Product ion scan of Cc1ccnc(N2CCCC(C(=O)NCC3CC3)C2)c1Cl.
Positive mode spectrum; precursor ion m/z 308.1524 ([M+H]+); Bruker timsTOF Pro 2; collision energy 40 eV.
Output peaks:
	144.0215:36
	155.0374:38 [C7H8ClN2+]
	169.0534:18 [C8H10ClN2+]
	181.0533:39 [C9H10ClN2+]
	209.0848:100 [C11H14ClN2+]
	219.0687:14 [C12H12ClN2+]
	237.0796:48 [C12H14ClN2O+]
